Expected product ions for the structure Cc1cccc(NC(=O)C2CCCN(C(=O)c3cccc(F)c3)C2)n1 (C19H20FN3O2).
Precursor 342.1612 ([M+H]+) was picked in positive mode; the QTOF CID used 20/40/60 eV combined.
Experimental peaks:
S, over 30%: 123.025 [C7H4FO+]; 342.162 [C19H21FN3O2+]; 95.029 [C6H4F+]
M, 5 to 30%: 234.093 [C13H13FNO2+]; 206.098 [C12H13FNO+]; 109.076 [C6H9N2+]
W, up to 5%: 92.050 [C6H6N+]; 75.023 [C6H3+]
